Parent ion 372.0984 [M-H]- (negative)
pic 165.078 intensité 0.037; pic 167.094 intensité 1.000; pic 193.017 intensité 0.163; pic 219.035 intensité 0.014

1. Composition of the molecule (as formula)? C16H16ClN7O2
2. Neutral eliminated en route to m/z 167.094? C9H4ClN3O
3. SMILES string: O=C(c1cn(-c2ccccc2Cl)nn1)N1CCCC(c2nc(=O)[nH][nH]2)C1
4. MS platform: Bruker timsTOF Pro 2
5. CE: 40 eV
6. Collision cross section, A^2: 203.9
